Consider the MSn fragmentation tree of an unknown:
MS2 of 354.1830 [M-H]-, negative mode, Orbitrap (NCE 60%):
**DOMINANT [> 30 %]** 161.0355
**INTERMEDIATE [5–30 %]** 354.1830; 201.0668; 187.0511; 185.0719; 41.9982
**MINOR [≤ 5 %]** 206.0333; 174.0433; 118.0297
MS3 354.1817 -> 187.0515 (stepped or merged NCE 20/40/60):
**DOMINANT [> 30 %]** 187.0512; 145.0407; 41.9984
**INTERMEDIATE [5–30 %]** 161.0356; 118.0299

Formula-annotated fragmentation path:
C20H24N3O3- -(C10H17NO)-> C10H7N2O2-
Which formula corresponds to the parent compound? C20H25N3O3
Connectivity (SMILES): O=C(CCCn1c(=O)[nH]c2ccccc2c1=O)NCCC1=CCCCC1
